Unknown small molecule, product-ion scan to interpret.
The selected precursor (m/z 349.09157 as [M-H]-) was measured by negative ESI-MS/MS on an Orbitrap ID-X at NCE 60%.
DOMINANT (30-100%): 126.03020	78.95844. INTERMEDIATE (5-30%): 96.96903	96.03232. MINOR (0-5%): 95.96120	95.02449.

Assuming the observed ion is [M-H]-, M is 349.09157 + 1.0073 = 350.0988 Da.
Mass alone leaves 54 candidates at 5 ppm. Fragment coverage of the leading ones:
C9H21F2N4O4PS -0.2 ppm, 77%
C11H19N4O7P -0.8 ppm, 77%
C10H23O11P +3.0 ppm, 72%
C12H20FN4O3PS +3.1 ppm, 64%
Coverage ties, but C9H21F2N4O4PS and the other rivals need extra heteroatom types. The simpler C11H19N4O7P is right (-0.8 ppm; RDBE 5).
Key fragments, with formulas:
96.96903 H2O4P-, loss of C11H16N4O3; dihydrogen phosphate
95.96120 HO4P-, loss of C11H17N4O3
78.95844 O3P-, loss of C11H18N4O4; metaphosphate
Parts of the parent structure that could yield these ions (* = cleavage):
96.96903 *OP(=O)(O)O
95.96120 *OP(=O)(O)O
78.95844 *P(=O)(O)O
These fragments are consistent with Dextrorotation nimorazole phosphate ester, C11H19N4O7P (Cc1ncc([N+](=O)[O-])n1CC(CN1CCOCC1)OP(=O)(O)O).
